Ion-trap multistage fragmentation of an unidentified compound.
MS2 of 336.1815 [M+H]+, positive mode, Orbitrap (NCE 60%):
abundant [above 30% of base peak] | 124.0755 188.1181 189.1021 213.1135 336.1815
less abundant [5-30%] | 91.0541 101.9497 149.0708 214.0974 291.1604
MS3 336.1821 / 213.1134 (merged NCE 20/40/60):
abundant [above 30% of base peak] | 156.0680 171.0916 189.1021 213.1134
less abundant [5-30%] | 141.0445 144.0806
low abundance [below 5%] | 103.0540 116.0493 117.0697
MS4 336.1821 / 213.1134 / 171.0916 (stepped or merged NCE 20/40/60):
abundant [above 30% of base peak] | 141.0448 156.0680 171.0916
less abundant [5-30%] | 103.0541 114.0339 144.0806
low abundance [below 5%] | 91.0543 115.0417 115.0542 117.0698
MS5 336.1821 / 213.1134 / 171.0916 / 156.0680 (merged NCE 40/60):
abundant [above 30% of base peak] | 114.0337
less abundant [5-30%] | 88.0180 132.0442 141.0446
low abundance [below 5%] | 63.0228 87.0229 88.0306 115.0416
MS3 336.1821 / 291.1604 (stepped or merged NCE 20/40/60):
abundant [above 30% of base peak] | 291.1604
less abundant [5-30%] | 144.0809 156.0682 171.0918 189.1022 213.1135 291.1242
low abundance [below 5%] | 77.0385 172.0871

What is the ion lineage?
C19H22N5O+, minus CH3NO gives C18H19N4+
FORMULA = C19H21N5O
SMILES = CCc1ccc2nc(Nc3nc(=O)c4c([nH]3)CCCC4)nc(C)c2c1
